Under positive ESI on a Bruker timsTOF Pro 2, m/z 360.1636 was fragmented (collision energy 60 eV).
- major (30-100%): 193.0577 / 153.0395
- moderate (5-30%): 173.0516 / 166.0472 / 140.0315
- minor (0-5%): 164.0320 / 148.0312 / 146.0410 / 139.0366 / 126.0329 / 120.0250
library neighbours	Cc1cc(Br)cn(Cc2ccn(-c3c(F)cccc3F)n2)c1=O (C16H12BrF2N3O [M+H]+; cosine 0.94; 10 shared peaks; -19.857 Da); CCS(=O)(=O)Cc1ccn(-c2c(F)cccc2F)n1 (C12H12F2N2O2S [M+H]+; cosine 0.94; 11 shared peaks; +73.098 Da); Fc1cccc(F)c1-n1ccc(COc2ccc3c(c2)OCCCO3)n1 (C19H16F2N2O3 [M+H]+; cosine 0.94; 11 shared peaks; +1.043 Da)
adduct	[M+H]+
neutral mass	359.1558
candidate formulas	C18H19F2N5O (+1.6 ppm), C10H26FN7O2S2 (-2.8 ppm), C11H24F2N5O4P (+8.1 ppm); 62 CHNOPSFCl formulas within 10 ppm
formula	C18H19F2N5O
fragments	193.0577 C10H7F2N2+, 164.0320 C9H4F2N+
smiles	COC1CC(c2ncc[nH]2)N(Cc2ccn(-c3c(F)cccc3F)n2)C1
name	1-(2,6-difluorophenyl)-3-{[(4R)-2-(1H-imidazol-2-yl)-4-methoxypyrrolidin-1-yl]methyl}-1H-pyrazole
